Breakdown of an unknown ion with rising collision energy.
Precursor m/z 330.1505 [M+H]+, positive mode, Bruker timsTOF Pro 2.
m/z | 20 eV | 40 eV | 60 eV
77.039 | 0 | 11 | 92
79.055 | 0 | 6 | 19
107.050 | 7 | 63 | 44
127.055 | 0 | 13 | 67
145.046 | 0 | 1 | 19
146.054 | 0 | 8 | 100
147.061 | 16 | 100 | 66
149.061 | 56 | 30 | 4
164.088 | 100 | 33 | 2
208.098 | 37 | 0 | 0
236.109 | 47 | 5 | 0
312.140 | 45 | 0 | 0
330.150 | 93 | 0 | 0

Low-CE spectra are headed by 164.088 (C10H11FN+); high-CE spectra are headed by 146.054 (C10H7F+).
Question: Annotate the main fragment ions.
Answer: 312.140 C19H19FNO2+, 236.109 C13H15FNO2+, 208.098 C11H14NO3+, 164.088 C10H11FN+, 147.061 C10H8F+, 146.054 C10H7F+, 145.046 C10H6F+
Question: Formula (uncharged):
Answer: C19H20FNO3
Question: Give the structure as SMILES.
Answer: O=C(CCOc1ccccc1)N1CC(O)CC1c1cccc(F)c1
